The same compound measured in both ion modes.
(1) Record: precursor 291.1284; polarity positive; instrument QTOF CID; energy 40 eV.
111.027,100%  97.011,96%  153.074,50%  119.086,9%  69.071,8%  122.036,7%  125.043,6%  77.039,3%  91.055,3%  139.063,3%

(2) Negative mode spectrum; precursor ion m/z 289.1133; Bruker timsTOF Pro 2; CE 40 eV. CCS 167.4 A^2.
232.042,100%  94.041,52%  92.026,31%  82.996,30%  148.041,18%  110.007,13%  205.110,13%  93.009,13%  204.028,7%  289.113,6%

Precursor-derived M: 290.1211 from 291.1284 as [M+H]+; 290.1206 from 289.1133 as [M-H]-.
Formula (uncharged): C14H18N4OS. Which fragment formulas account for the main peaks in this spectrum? from the [M-H]- precursor, 232.042 C10H8N4OS-, 148.041 C6H4N4O-, 94.041 C4H4N3-, 92.026 C4H2N3-, 82.996 C4H3S-. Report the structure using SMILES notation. CC(C)(C)C(NC(=O)c1cncnc1N)c1cccs1.
